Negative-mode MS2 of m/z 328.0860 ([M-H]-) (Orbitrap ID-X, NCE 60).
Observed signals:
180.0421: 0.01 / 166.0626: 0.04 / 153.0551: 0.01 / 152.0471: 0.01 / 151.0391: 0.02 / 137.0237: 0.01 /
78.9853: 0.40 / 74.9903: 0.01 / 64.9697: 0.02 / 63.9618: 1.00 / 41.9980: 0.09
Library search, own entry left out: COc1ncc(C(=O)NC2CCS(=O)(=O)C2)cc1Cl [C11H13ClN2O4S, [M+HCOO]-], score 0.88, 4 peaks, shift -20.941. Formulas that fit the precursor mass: C14H19NO6S (-0.1 ppm), C7H16F5N5O2S (-3.7 ppm), C12H16ClF4N3O (+4.5 ppm); 28 CHNOPSFCl formulas within 5 ppm. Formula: C14H19NO6S. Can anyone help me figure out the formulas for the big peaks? 78.9853 CH3O2S-; 63.9618 O2S-; 41.9980 CNO-. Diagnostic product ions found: 41.9980 = cyanate. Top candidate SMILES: COc1cc(C(=O)NC2CCS(=O)(=O)C2)cc(OC)c1OC.
